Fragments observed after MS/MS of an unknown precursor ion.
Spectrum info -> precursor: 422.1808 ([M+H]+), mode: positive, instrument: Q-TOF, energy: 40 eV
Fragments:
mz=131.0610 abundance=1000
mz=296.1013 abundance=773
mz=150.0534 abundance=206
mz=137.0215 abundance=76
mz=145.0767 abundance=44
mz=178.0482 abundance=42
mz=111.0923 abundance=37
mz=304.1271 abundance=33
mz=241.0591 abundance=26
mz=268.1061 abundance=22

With [M+H]+ as the ion type, we get M = 422.1808 - 1.0073 = 421.1735.
Mass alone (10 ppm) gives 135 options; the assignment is C20H22F3N5O2, error +2.3 ppm, RDBE 11.
Annotated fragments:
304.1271 C13H17F3N3O2+, loss of C7H6N2
296.1013 C14H13F3N3O+, loss of C6H10N2O
178.0482 C7H7F3NO+, loss of C13H16N4O
150.0534 C6H7F3N+, loss of C14H16N4O2
111.0923 C6H11N2+, loss of C14H12F3N3O2
Substructure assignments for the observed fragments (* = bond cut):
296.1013 *CN1CCC(c2nc(-c3ccccc3)no2)(C(F)(F)F)C1
178.0482 *C(=O)CN1CCC(*)(C(F)(F)F)C1
150.0534 *CN1CCC(*)(C(F)(F)F)C1
Here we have N-(2-cyanoethyl)-N-ethyl-2-[3-(3-phenyl-1,2,4-oxadiazol-5-yl)-3-(trifluoromethyl)pyrrolidin-1-yl]acetamide, C20H22F3N5O2, whose SMILES is c1ccccc1-c1noc(C2(C(F)(F)F)CCN(CC(=O)N(CC)CCC#N)C2)n1.
